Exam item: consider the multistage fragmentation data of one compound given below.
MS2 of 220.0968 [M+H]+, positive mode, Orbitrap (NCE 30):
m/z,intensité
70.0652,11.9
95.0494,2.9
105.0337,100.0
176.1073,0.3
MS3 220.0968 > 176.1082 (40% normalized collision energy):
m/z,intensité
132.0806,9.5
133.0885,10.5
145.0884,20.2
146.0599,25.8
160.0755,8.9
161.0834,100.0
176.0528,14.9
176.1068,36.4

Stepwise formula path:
C12H14NO3+ -(CO2)-> C11H14NO+
{"formula": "C12H13NO3", "smiles": "O=C(O)C1CCCN1C(=O)c1ccccc1"}
